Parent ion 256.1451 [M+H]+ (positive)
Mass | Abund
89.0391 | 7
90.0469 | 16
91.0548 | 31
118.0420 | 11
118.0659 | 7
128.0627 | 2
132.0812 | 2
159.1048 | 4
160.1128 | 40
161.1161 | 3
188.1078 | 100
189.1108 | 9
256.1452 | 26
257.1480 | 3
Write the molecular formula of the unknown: C15H17N3O. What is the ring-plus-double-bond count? 9. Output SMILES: O=C(c1ccc(Cn2ccnc2)cc1)N1CCCC1. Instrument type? Bruker timsTOF Pro 2. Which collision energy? stepped 20/40/60 eV. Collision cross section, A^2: 169.2.
